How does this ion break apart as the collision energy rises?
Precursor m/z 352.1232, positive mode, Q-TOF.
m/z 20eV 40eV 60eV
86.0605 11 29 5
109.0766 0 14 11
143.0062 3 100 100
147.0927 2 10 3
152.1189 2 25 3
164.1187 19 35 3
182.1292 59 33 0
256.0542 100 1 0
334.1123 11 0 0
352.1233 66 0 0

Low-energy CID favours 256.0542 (C12H12ClFNO2+), whereas high-energy CID favours 143.0062 (C7H5ClF+).
adduct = [M+H]+
formula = C17H19ClFN3O2
smiles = Cc1nn(C)cc1C1OCCC1NC(=O)Cc1c(F)cccc1Cl
